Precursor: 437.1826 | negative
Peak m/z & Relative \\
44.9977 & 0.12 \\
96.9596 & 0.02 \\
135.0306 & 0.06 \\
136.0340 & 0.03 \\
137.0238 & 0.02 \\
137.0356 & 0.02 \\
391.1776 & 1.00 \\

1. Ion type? [M+HCOO]-
2. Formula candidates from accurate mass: C18H29FO8 (-0.6 ppm), C22H24N4O3 (-1.1 ppm), C17H33ClN4S2 (+2.2 ppm), C11H27ClF2N8O3 (-4.8 ppm); 45 CHNOPSFCl formulas within 5 ppm
3. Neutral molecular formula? C22H24N4O3
4. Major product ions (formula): 391.1776 C22H23N4O3-
5. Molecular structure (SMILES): COc1cccc(C(=O)NCC(=O)N2CCC(c3c[nH]c4ncccc34)CC2)c1
6. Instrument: Orbitrap ID-X
7. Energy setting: NCE 15
